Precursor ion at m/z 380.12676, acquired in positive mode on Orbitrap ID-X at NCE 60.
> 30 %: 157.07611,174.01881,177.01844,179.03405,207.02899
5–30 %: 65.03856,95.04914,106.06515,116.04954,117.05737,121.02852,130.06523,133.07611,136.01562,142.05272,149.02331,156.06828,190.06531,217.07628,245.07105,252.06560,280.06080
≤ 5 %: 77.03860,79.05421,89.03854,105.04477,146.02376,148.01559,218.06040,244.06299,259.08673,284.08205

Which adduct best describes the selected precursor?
[M+Na]+
Neutral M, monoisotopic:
357.1376
Elemental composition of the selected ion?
C20H20FNNaO4+
What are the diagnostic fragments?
77.03860 = phenyl
Assigned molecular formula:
C20H20FNO4
Total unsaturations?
11
Substructures:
carboxylic acid, methoxy, tertiary amine, benzene ring, pyrrolidine, aryl fluoride
Canonical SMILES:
c1ccc2c(c1OC)OCC1(C(=O)O)CN(Cc3cccc(F)c3)CC21
